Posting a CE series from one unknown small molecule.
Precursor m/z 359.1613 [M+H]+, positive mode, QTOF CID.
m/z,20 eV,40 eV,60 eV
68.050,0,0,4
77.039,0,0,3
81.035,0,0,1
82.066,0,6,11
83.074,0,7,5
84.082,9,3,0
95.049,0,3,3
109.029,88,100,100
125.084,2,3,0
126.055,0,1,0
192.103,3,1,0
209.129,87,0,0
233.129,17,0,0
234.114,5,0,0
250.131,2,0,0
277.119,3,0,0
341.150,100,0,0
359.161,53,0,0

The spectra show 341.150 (C19H21N2O4+) as the strongest signal at low energy, with 109.029 (C6H5O2+) taking its place at high energy.
FRAGMENTS	341.150 C19H21N2O4+; 233.129 C13H17N2O2+; 209.129 C11H17N2O2+; 109.029 C6H5O2+; 82.066 C5H8N+
FORMULA	C19H22N2O5
SMILES	Cc1occc1C(=O)NC1CCN(C(=O)COc2ccccc2O)CC1
